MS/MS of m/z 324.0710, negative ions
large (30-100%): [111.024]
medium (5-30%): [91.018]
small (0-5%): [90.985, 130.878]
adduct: [M-H]-
candidate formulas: C15H16FNO4S (-0.4 ppm), C9H16ClN5O6 (-2.0 ppm), C10H11F4N5O3 (-4.7 ppm); 34 CHNOPSFCl formulas within 5 ppm
formula: C15H16FNO4S
precursor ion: C15H15FNO4S-
rdbe: 8
groups: methoxy, aniline nitrogen, sulfonamide, benzene ring, aryl fluoride
smiles: COc1ccccc1NS(=O)(=O)CCOc1ccc(F)cc1
instrument: Orbitrap ID-X
collision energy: 60% (normalized)
